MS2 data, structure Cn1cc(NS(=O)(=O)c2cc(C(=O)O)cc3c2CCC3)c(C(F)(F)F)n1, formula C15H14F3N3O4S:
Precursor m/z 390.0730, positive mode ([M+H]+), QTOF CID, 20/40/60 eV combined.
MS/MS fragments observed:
S [> 30 %]: 350.0610 [C15H13FN3O4S+] | M [5–30 %]: 116.0623 / 142.0416 / 164.0437 [C5H5F3N3+] / 191.0168 / 209.0275 / 254.0933 / 266.0927 / 269.0728 / 286.0995 / 306.1046 / 330.0552 [C15H12N3O4S+] / 370.0671 [C15H14F2N3O4S+] / 372.0635 [C15H13F3N3O3S+] / 390.0731 [C15H15F3N3O4S+] | W [≤ 5 %]: 115.0547 [C9H7+] / 144.0375 / 145.0450 / 282.0879 / 285.0904
Ion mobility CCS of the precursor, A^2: 176.4
